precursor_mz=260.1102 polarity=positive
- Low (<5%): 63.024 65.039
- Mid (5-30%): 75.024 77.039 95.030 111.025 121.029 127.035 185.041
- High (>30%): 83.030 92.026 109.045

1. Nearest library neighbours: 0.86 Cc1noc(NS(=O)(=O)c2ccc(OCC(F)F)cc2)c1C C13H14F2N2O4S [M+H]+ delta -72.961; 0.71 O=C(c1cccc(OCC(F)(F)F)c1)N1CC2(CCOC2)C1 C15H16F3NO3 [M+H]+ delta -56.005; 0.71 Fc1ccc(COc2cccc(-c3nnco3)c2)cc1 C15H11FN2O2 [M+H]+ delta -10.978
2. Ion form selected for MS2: [M+H]+
3. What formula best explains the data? C12H15F2NO3
4. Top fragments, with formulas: 185.041 C9H7F2O2+; 121.029 C7H5O2+; 109.045 C7H6F+; 83.030 C2H5F2O+; 77.039 C6H5+
5. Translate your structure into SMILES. CC(O)CNC(=O)c1ccc(OCC(F)F)cc1
6. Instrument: Bruker timsTOF Pro 2
7. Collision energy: 60 eV
8. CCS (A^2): 160.1
